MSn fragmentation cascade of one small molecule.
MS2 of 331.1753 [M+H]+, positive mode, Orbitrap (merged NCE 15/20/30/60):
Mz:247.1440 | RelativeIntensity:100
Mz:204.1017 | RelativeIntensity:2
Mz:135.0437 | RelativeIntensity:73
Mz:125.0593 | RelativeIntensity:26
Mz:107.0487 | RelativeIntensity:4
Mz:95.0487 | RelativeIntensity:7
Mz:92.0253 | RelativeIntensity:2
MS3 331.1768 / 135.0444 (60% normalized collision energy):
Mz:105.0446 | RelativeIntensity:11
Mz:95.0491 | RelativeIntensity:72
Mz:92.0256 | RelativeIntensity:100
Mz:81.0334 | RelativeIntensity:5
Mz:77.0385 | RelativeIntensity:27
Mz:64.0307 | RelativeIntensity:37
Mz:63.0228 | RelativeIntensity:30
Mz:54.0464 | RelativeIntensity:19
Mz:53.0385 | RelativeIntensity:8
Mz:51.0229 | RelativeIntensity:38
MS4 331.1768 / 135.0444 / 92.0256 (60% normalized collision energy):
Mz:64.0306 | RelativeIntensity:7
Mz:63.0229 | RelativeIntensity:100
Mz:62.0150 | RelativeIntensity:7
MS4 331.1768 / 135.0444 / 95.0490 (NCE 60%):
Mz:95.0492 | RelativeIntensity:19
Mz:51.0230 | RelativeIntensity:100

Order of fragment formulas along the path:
C17H23N4O3+, minus C9H16N4O gives C8H7O2+, minus C2H3O gives C6H4O+
C17H23N4O3+, minus C9H16N4O gives C8H7O2+, minus C2O gives C6H7O+
1. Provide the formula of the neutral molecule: C17H22N4O3
2. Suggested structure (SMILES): COc1cccc(C(=O)N2CCN(C(C)c3nc(C)no3)CC2)c1
3. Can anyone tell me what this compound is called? 1-(3-methoxybenzoyl)-4-[1-(3-methyl-1,2,4-oxadiazol-5-yl)ethyl]piperazine
